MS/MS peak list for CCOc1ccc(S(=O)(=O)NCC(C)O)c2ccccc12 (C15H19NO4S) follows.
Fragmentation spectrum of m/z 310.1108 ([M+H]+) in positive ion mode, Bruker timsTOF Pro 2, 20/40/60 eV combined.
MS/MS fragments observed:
74.015	51
77.039	73
114.050	64
115.054	819
116.062	123
131.051	442
143.050	999
159.045	672
171.082	538
187.077	257
235.042	154
